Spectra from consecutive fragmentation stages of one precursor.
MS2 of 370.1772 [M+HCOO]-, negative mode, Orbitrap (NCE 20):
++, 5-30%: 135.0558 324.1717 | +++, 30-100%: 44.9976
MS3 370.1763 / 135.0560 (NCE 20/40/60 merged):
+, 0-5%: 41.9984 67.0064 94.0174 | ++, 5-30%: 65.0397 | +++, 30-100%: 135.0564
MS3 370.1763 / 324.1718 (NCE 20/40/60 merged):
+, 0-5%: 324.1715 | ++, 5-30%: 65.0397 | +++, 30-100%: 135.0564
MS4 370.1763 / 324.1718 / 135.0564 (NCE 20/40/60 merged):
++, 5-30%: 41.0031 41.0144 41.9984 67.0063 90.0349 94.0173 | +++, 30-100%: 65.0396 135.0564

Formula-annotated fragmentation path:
C20H24N3O4-, minus C13H17NO3 gives C7H7N2O-
C20H24N3O4-, minus CH2O2 gives C19H22N3O2-, minus C12H15NO gives C7H7N2O-
Q: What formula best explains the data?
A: C19H23N3O2
Q: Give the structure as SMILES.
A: CCC(C(=O)NCCn1cnc(C2CC2)cc1=O)c1ccccc1
